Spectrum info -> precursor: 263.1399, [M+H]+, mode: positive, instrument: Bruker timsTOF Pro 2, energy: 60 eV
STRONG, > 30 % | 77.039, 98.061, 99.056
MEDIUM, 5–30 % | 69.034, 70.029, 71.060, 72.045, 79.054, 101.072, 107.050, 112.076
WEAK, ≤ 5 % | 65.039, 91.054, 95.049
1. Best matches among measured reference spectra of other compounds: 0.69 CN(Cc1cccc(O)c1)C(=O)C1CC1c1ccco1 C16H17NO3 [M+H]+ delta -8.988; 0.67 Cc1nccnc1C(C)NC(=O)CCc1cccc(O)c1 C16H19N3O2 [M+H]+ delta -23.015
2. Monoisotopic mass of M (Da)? 262.1317
3. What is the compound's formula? C14H18N2O3
4. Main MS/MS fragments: 99.056 C4H7N2O+; 98.061 C5H8NO+; 77.039 C6H5+
5. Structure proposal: CCC(Oc1ccccc1)C(=O)N1CCNC(=O)C1
